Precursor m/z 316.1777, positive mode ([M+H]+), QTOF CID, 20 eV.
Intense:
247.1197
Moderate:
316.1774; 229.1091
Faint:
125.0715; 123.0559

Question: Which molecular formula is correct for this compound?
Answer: C16H21N5O2
Question: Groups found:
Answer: amide, secondary amine, pyridine, pyrrolidine, pyrazole
Question: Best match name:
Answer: 3,4-dimethyl-N-{[4-(pyrrolidin-3-yloxy)pyridin-2-yl]methyl}-1H-pyrazole-5-carboxamide
Question: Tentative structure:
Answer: n1ccc(OC2CCNC2)cc1CNC(=O)c1[nH]nc(C)c1C
